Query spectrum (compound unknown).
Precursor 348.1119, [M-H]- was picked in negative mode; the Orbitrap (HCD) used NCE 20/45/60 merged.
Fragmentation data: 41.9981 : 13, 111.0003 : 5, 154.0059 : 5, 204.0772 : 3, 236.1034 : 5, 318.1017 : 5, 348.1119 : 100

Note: [M-H]- assumed; M = 348.1119 + 1.0073 = 349.1192 Da.
Formula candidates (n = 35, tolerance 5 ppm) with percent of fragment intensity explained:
C16H20N3O4P +0.1 ppm, 100%
C17H20ClN3O3 -0.4 ppm, 100%
C15H16FN5O4 +1.6 ppm, 100%
Both C17H20ClN3O3 and C16H20N3O4P account for the product ions equally. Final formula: C17H20ClN3O3 (-0.4 ppm, RDBE 9).
Formulas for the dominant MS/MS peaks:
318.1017 C16H17ClN3O2-, loss of formaldehyde (CH2O)
236.1034 C11H14N3O3-, loss of C6H5Cl
154.0059 C7H5ClNO-, loss of C10H14N2O2
111.0003 C6H4Cl-, loss of C11H15N3O3
41.9981 CNO-, loss of C16H19ClN2O2; cyanate
Which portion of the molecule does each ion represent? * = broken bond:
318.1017 *CCn1cc(C2OCCC2NC(=O)c2ccc(Cl)cc2)cn1
236.1034 *C(=O)NC1CCOC1c1cnn(CCOC)c1
154.0059 *NC(=O)c1ccc(Cl)cc1
111.0003 *c1ccc(Cl)cc1
Formula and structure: C17H20ClN3O3; COCCn1cc(C2OCCC2NC(=O)c2ccc(Cl)cc2)cn1
Because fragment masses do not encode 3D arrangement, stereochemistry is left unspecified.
